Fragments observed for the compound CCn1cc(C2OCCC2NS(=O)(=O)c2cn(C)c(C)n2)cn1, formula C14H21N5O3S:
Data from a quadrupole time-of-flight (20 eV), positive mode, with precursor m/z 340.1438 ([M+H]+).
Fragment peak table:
(143.028,0.24)(C5H7N2OS+) (150.103,0.22)(C8H12N3+) (161.039,0.23) (162.103,0.34)(C9H12N3+) (180.114,0.44)(C9H14N3O+)
(181.122,1.00) (203.129,0.23) (244.075,0.22)(C9H14N3O3S+)
CCS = 176.9
